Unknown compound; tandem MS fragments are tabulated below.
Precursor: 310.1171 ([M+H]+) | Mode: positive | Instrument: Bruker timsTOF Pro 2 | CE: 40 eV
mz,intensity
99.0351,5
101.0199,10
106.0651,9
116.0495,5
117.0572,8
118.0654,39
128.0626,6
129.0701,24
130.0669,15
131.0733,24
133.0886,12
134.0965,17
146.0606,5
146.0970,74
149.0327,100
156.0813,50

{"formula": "C15H14F3N3O", "smiles": "C(C(=O)N1c2ccccc2CC1C)n1ccc(C(F)(F)F)n1"}
